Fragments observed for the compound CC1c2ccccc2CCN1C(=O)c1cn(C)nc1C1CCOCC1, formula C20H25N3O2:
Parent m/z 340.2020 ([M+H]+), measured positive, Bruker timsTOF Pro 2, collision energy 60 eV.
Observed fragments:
77.040,355 / 79.055,395 / 80.051,235 / 91.055,798 / 94.066,331 / 95.062,406 / 106.066,758 / 118.066,183 / 120.082,236 / 121.077,443 / 123.056,576 / 129.070,183 / 131.061,353 / 131.086,317 / 132.071,1000 / 135.056,298 / 135.092,240 / 147.093,900 / 149.072,305 / 175.087,218
CCS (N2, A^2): 180.7
